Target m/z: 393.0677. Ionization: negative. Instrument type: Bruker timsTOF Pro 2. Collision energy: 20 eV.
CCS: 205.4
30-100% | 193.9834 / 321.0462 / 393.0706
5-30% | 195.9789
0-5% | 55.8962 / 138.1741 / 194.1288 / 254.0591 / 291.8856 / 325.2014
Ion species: [M-H]-. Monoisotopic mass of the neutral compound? 394.0754. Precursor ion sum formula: C18H18ClN2O4S-. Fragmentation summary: 321.0462 C15H14ClN2O2S-, 193.9834 C9H5ClNS-. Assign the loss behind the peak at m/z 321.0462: C3H4O2. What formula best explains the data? C18H19ClN2O4S. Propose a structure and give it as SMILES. O=C(O)CCN(C(=O)c1cnc(-c2ccccc2Cl)s1)C1CCOCC1.
